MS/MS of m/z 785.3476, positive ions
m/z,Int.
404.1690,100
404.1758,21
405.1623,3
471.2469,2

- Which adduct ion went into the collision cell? [2M+Na]+
- What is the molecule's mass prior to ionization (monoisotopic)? 381.1801
- What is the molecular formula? C20H23N5O3
- What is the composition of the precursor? C40H46N10NaO6+
- Peak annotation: 404.1690 C20H23N5NaO3+
- Rings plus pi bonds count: 12
- Instrument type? Bruker timsTOF Pro 2
- Collision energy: 20 eV
- CCS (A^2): 273.4
